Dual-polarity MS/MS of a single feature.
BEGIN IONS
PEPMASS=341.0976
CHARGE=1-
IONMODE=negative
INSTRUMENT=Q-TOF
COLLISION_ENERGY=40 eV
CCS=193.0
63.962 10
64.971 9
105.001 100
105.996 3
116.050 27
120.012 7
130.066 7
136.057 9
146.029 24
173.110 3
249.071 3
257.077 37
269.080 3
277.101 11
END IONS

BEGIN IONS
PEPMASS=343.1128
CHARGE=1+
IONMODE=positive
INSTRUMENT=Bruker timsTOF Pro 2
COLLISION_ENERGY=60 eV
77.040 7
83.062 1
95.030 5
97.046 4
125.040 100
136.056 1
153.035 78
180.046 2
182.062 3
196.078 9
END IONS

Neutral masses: 342.1049 from 341.0976 as [M-H]-, 342.1055 from 343.1128 as [M+H]+.
formula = C15H19FN2O4S
fragments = from the [M-H]- precursor, 277.101 C14H17N2O2S-, 257.077 C11H14FN2O2S-, 146.029 C5H8NO2S-, 116.050 C8H6N-, 105.001 C3H5O2S-
smiles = C1CN(Cc2ccc(C(=O)O)cc2F)CCN1S(=O)(=O)C1CC1
